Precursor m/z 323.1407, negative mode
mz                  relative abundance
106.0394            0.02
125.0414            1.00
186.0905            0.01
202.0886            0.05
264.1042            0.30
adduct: [M-H]-
neutral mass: 324.1485
candidate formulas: C16H21FN2O4 (-1.7 ppm), C13H21N6O2P (+5.0 ppm), C11H25ClN6OS (-6.0 ppm); 41 CHNOPSFCl formulas within 10 ppm
formula: C16H21FN2O4
smiles: Cc1ccc(F)c(OCC(=O)N2CCCC(O)(CC(N)=O)C2)c1
name: 2-{1-[2-(2-fluoro-5-methylphenoxy)acetyl]-3-hydroxypiperidin-3-yl}acetamide
instrument: Bruker timsTOF Pro 2
collision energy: 20 eV
ccs: 182.9
